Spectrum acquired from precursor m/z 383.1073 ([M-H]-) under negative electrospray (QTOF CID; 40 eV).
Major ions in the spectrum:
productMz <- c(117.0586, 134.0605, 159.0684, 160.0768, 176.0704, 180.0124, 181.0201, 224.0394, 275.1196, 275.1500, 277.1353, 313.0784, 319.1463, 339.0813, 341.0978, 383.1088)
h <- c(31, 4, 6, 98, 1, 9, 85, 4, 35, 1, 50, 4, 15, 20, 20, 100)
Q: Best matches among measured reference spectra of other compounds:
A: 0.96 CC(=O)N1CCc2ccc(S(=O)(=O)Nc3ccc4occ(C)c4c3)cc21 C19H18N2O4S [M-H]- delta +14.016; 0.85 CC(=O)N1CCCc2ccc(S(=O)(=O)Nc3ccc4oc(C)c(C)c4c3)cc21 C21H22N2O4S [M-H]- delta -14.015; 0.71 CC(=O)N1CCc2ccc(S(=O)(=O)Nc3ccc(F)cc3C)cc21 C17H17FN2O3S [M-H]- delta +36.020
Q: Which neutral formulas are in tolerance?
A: C20H20N2O4S (+0.5 ppm), C23H17ClN4 (+1.0 ppm), C13H12F4N10 (-9.6 ppm); 152 CHNOPSFCl formulas within 10 ppm
Q: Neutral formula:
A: C20H20N2O4S
Q: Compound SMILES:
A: CC(=O)N1CCc2ccc(S(=O)(=O)Nc3ccc4oc(C)c(C)c4c3)cc21
